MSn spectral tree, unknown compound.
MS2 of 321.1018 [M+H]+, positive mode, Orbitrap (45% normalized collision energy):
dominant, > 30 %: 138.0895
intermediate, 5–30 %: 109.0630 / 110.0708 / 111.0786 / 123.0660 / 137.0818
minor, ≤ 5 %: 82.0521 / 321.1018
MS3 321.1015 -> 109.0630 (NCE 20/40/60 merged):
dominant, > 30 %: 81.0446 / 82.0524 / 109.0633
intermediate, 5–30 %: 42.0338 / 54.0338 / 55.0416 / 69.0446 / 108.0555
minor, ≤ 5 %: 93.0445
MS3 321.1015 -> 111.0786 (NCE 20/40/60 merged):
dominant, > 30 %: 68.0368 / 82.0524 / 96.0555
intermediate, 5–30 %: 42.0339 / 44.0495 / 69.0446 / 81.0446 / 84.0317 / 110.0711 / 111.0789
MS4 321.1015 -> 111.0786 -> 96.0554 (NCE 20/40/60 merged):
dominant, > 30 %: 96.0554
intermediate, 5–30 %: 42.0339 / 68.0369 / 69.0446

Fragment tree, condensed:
C14H17N4O3S+ -(C9H10NO3S)-> C5H7N3+
Formula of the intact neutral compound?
C14H16N4O3S
Resolved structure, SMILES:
O1CCc2cc(S(=O)(=O)Nc3cnc(N(C)C)nc3)ccc21
Can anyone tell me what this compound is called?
N-[2-(dimethylamino)pyrimidin-5-yl]-2,3-dihydro-1-benzofuran-5-sulfonamide
